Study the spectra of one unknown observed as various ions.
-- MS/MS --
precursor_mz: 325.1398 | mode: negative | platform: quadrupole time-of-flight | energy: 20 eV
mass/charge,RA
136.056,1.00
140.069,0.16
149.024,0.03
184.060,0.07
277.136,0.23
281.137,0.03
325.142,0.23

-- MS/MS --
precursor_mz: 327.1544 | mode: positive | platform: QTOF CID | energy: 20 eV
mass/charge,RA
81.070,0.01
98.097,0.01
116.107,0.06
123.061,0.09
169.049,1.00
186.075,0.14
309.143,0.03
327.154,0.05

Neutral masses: 326.1471 from 325.1398 as [M-H]-; 326.1471 from 327.1544 as [M+H]+.
{"formula": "C16H23FN2O2S", "fragments": "from the [M+H]+ precursor, 309.143 C16H22FN2OS+; 186.075 C9H13FNS+; 169.049 C9H10FS+; 123.061 C8H8F+; 116.107 C6H14NO+", "smiles": "CSCc1cc(F)ccc1CNC(=O)NCC1CCC(O)C1"}
